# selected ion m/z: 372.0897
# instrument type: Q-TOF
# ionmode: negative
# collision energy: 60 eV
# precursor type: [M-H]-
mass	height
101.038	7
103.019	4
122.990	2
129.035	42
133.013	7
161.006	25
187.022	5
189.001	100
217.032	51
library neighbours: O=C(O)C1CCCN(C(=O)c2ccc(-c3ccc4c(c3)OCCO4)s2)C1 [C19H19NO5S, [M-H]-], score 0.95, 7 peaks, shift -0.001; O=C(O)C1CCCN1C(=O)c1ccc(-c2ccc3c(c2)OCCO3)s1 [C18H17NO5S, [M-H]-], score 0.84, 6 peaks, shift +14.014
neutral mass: 373.0984
candidate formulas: C19H19NO5S (-3.8 ppm), C13H18F3NO8 (-4.0 ppm), C20H15N5OS (-7.4 ppm); 117 CHNOPSFCl formulas within 10 ppm
formula: C19H19NO5S
smiles: CC1(C(=O)O)CCN(C(=O)c2ccc(-c3ccc4c(c3)OCCO4)s2)C1
name: 1-[5-(2,3-dihydro-1,4-benzodioxin-6-yl)thiophene-2-carbonyl]-3-methylpyrrolidine-3-carboxylic acid
